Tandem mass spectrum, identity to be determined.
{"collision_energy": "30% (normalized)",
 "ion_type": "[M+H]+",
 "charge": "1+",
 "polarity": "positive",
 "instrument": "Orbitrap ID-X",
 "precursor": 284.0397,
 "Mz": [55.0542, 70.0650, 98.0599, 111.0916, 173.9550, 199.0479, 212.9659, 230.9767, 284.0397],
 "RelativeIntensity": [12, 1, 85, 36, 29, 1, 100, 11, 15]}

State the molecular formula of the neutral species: C11H14BrN3O. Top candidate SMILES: CN(C(=O)N1CCCC1)c1ccc(Br)cn1. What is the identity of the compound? N-(5-bromopyridin-2-yl)-N-methylpyrrolidine-1-carboxamide.
